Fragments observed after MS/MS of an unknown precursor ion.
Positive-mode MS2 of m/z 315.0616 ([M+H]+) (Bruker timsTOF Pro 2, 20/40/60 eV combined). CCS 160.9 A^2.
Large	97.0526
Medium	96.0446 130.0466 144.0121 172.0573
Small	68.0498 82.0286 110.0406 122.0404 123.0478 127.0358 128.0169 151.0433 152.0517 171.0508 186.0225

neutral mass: 314.0537
precursor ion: C13H13F2N2O3S+
fragments: 186.0225 C7H8NO3S+, 172.0573 C8H8F2NO+, 130.0466 C6H6F2N+, 97.0526 C5H7NO+, 96.0446 C5H6NO+
formula: C13H12F2N2O3S
rdbe: 8
groups: amide, benzene ring, aryl fluoride
smiles: Cc1cc(CS(=O)CC(=O)Nc2ccc(F)cc2F)on1
